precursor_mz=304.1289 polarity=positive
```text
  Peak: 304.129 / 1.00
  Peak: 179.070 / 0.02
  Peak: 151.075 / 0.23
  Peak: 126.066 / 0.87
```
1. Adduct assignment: [M+H]+
2. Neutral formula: C15H17N3O4
3. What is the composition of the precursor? C15H18N3O4+
4. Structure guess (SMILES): COc1cc(NC(=O)Cc2ccc(OC)c(OC)c2)ncn1
5. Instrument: Orbitrap ID-X
6. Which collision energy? NCE 20
